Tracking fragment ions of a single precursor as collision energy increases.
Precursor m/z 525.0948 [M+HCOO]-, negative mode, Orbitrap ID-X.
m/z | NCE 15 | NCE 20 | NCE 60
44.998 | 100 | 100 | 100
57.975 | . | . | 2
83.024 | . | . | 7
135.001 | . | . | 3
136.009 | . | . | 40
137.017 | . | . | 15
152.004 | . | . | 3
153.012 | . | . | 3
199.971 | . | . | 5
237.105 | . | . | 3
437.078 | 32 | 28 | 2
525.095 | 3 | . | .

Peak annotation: 437.078 C18H21N4O3S3-, 137.017 C6H5N2S-, 136.009 C6H4N2S-. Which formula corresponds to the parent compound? C20H24N4O4S3. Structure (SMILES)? Cc1nc(-c2cc(S(=O)(=O)N3CCC(C(=O)NCCc4cccs4)CC3)c(C)s2)no1.
